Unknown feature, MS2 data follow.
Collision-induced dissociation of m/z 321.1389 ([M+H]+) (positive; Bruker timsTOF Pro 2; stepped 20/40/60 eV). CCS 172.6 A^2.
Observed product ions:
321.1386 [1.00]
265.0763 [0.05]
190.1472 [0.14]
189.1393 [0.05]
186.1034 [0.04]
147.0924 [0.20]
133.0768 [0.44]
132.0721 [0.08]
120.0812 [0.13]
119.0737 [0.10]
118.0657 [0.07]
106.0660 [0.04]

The [M+H]+ assignment implies a neutral mass of 321.1389 - 1.0073 = 320.1316 Da.
Accurate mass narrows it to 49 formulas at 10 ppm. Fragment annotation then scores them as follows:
C15H17F5N2 +1.4 ppm, 94%
C15H20N4O2S +2.9 ppm, 100%
C10H18F2N8S -8.4 ppm, 96%
Preferred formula C15H20N4O2S -- +2.9 ppm, RDBE 8, strongest fragment support.
Taking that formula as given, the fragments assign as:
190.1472 C12H18N2+, loss of C3H3N2O2S
147.0924 C9H11N2+, loss of C6H10N2O2S
133.0768 C8H9N2+, loss of C7H12N2O2S
120.0812 C8H10N+, loss of C7H11N3O2S
119.0737 C8H9N+, loss of C7H12N3O2S
Cleavage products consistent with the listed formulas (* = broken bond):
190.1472 *Nc1cccc2c1CN(CC(C)C)C2
147.0924 *CN1Cc2cccc(N*)c2C1
133.0768 *Nc1cccc2c1CN(*)C2
120.0812 *c1cccc2c1CN(*)C2
Spectrum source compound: CC(C)CN1Cc2cccc(NS(=O)(=O)c3c[nH]cn3)c2C1, C15H20N4O2S.
